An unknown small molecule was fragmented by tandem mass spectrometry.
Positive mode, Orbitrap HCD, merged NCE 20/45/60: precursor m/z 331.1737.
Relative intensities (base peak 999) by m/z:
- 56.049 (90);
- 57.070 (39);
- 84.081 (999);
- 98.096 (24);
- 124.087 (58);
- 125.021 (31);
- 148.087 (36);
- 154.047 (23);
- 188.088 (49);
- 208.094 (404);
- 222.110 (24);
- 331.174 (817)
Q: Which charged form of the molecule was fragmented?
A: [M+H]+
Q: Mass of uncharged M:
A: 330.1667
Q: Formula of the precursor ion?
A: C15H22F3N4O+
Q: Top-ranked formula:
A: C15H21F3N4O
Q: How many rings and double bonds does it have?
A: 6
Q: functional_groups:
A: amide, aniline nitrogen, piperidine, pyrimidine, trifluoromethyl
Q: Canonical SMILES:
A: Cc1cnc(N(C)C2CCCN(C(=O)CCC(F)(F)F)C2)nc1
